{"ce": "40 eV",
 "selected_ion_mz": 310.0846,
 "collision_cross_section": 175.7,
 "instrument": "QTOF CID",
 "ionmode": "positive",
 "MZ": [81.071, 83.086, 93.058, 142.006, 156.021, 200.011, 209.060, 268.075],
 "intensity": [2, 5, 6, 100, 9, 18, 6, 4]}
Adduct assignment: [M+H]+
What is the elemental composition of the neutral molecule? C15H16ClNO4
Molecular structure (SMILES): O=C(O)COc1ccc(NC(=O)CC2C=CCC2)cc1Cl
